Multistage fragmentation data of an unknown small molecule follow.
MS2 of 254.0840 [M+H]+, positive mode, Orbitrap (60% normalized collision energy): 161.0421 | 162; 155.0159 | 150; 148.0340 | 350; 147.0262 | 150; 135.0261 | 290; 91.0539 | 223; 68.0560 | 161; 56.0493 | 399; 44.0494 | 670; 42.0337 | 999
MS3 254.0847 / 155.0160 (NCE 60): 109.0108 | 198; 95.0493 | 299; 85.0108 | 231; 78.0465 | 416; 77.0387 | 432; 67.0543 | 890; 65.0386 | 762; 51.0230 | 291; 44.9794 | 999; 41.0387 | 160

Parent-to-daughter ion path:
C12H16NO3S+, minus C5H9NO gives C7H7O2S+
MolecularFormula: C12H15NO3S. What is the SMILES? O=C(O)c1cc2c(s1)CCOC21CCNCC1.
